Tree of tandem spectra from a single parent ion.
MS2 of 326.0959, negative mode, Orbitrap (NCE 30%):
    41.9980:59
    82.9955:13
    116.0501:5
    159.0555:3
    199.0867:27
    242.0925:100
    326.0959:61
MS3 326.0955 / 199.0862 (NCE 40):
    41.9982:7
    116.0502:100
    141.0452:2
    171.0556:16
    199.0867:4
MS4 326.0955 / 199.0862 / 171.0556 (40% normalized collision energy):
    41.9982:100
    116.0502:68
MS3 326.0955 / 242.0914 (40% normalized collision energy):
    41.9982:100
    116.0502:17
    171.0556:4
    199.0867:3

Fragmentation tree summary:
C17H16N3O2S-, minus C5H5NOS gives C12H11N2O-, minus C2H4 gives C10H7N2O-
1. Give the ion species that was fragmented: [M-H]-
2. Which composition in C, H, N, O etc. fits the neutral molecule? C17H17N3O2S
3. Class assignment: Indolecarboxylic acids and derivatives
4. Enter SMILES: O=C(NCCCNC(=O)c1cccs1)c1cc2ccccc2[nH]1
5. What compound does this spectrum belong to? N-{3-[(thiophen-2-ylcarbonyl)amino]propyl}-1H-indole-2-carboxamide
